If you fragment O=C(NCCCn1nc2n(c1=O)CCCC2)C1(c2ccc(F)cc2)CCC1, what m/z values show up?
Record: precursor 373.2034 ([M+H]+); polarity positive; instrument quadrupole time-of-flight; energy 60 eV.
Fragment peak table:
x: 75.023 | h: 2 | ion: C6H3+; x: 82.065 | h: 6 | ion: C5H8N+; x: 83.029 | h: 3; x: 101.039 | h: 18 | ion: C8H5+; x: 109.045 | h: 75 | ion: C7H6F+; x: 121.045 | h: 100 | ion: C8H6F+; x: 127.055 | h: 2; x: 128.062 | h: 3; x: 129.070 | h: 7 | ion: C10H9+; x: 133.046 | h: 3 | ion: C9H6F+;
x: 134.053 | h: 10 | ion: C9H7F+; x: 147.061 | h: 6 | ion: C10H8F+; x: 149.076 | h: 36 | ion: C10H10F+; x: 152.082 | h: 46 | ion: C7H10N3O+; x: 180.114 | h: 11 | ion: C9H14N3O+
